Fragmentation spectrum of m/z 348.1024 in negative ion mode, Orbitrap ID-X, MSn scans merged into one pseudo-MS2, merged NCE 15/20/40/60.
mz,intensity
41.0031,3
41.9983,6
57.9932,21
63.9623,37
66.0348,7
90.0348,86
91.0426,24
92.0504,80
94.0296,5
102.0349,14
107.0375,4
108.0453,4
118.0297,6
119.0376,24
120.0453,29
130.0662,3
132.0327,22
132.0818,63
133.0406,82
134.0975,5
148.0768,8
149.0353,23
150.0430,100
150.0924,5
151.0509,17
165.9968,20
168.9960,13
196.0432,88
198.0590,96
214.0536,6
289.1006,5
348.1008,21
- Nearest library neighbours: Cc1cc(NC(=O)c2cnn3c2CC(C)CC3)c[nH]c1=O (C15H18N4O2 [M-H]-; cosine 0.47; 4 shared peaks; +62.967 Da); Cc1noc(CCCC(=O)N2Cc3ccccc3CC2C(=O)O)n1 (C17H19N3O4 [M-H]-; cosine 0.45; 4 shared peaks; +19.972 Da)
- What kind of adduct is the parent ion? [M-H]-
- Formula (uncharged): C16H19N3O4S
- What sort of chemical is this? Benzenoids > Benzene and substituted derivatives > Benzenesulfonamides
- SMILES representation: CN(C)Cc1ccc(S(=O)(=O)n2ccc(C=CC(=O)NO)c2)cc1
- Known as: Resminostat
